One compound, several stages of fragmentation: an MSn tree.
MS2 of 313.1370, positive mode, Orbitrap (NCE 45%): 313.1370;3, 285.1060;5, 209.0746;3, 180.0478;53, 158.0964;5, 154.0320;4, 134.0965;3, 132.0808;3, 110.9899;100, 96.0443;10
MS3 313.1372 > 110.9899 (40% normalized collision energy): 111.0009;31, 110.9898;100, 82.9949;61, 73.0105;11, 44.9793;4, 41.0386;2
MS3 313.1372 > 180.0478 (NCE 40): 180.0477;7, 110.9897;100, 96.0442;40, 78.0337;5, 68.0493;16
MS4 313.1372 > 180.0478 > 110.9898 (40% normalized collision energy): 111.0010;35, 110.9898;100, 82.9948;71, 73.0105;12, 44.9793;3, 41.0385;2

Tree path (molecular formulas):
C18H21N2OS+ -(C13H18N2)-> C5H3OS+
C18H21N2OS+ -(C9H11N)-> C9H10NOS+ -(C4H7N)-> C5H3OS+
Note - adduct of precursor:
[M+H]+
Which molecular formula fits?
C18H20N2OS
Putative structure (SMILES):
O=C(c1ccsc1)N1CCC(N2CCc3ccccc3C2)C1
